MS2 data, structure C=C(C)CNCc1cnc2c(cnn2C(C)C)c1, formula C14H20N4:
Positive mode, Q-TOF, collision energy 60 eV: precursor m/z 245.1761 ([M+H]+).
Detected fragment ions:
# Moderate (5-30%)
79.055, 80.050, 90.034, 92.049, 94.041, 103.054, 107.061, 115.055, 119.050 [C6H5N3+], 119.061
# Intense (>30%)
77.039, 78.035, 91.055, 105.045, 117.058, 120.055 [C6H6N3+], 132.056 [C7H6N3+], 133.064 [C7H7N3+], 134.071 [C7H8N3+], 146.071 [C8H8N3+]
Collision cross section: 161.6
